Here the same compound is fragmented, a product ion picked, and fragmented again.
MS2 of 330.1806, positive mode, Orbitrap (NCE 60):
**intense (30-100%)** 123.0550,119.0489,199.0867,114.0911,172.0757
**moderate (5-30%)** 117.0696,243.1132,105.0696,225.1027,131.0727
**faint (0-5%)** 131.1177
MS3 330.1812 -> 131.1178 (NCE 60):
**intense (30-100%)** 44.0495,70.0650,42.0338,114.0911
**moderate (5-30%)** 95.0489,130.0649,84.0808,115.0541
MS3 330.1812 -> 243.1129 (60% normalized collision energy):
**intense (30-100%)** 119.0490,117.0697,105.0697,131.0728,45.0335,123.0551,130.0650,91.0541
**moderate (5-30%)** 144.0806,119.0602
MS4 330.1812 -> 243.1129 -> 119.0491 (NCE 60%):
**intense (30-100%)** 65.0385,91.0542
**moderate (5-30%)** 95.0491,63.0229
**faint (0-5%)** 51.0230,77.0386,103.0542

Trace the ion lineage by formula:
C18H24N3O3+ -(C12H9NO2)-> C6H15N2O+
C18H24N3O3+ -(C4H9NO)-> C14H15N2O2+
ADDUCT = [M+H]+
FORMULA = C18H23N3O3
SMILES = Cc1ccc(-c2cc(CC(=O)NCCN3CCOCC3)no2)cc1
